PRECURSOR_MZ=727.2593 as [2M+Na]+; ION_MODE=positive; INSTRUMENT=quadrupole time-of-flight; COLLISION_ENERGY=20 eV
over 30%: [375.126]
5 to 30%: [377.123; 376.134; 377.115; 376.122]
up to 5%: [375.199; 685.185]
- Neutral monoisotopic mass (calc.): 352.1354
- Which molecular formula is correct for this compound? C18H22ClFN2O2
